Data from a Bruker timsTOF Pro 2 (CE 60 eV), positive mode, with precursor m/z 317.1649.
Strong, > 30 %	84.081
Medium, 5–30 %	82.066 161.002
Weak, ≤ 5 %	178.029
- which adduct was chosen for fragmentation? [M+H]+
- Formulas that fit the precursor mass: C13H24N4O3S (+2.3 ppm), C9H23F2N6O2P (-3.8 ppm), C10H23ClF2N6O (-4.3 ppm), C8H25ClN8OS (+5.0 ppm), C20H25ClO (-5.6 ppm); 35 CHNOPSFCl formulas within 10 ppm
- Composition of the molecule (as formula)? C13H24N4O3S
- Formula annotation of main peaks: 161.002 C4H5N2O3S+; 84.081 C5H10N+; 82.066 C5H8N+
- Diagnostic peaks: 84.081 = tetrahydropyridinium (piperidine type)
- Structure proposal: Cc1onc(N)c1S(=O)(=O)NC1CCN(C(C)(C)C)CC1
- Compound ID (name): 3-amino-N-(1-tert-butylpiperidin-4-yl)-5-methyl-1,2-oxazole-4-sulfonamide
